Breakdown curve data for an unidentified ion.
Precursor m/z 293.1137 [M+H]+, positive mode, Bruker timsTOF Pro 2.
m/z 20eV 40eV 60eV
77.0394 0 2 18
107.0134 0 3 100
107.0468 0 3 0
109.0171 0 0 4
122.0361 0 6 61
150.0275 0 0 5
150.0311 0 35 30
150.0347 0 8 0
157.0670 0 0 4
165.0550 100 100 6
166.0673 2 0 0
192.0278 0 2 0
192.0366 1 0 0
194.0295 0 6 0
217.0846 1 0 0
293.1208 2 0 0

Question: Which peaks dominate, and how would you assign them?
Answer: 165.0550 C9H9O3+; 150.0311 C8H6O3+; 122.0361 C7H6O2+; 77.0394 C6H5+
Question: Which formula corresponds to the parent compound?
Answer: C14H16N2O5
Question: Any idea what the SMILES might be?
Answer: COc1cccc(OC)c1C(=O)NC1CCC(=O)NC1=O
